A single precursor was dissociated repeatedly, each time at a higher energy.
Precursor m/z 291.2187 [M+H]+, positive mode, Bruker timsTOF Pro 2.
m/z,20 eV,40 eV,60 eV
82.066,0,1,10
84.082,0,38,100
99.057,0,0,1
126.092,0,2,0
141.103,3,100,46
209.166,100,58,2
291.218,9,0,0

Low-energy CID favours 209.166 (C12H21N2O+), whereas high-energy CID favours 84.082 (C5H10N+).
formula	C16H26N4O
smiles	Cc1nccn1CC1CCCN1C(=O)N(C)C1CCCC1
